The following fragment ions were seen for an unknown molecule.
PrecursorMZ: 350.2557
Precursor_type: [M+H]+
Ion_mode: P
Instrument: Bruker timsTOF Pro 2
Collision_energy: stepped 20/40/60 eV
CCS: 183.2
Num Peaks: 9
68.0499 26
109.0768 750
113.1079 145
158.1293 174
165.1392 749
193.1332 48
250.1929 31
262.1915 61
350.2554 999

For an [M+H]+ ion, the uncharged species has mass 350.2557 - 1.0073 = 349.2484 Da.
Elemental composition C18H31N5O2 (+1.9 ppm, RDBE 6), picked from 12 formulas within 10 ppm.
Proposed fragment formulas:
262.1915 C15H24N3O+, loss of C3H8N2O
250.1929 C14H24N3O+, loss of C4H8N2O
193.1332 C11H17N2O+, loss of C7H15N3O
165.1392 C10H17N2+, loss of C8H15N3O2
158.1293 C7H16N3O+, loss of C11H16N2O
113.1079 C6H13N2+, loss of C12H19N3O2
109.0768 C6H9N2+, loss of C12H23N3O2
Here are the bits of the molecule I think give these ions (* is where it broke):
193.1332 *C(=O)Cc1c(C)nn(CC(C)C)c1C
165.1392 *Cc1c(C)nn(CC(C)C)c1C
158.1293 *N1CCCN(CC(N)=O)CC1
113.1079 *CN1CCCN(*)CC1
Structure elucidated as C(C(C)C)n1nc(C)c(CC(=O)N2CCCN(CC(N)=O)CC2)c1C; its formula is C18H31N5O2.
